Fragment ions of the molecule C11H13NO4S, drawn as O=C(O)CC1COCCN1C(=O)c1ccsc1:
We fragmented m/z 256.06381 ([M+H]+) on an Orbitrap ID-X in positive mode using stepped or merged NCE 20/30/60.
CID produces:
82.99464 35
86.05981 233
110.98962 999
128.07046 55
196.04268 171
238.05336 77
256.06371 46
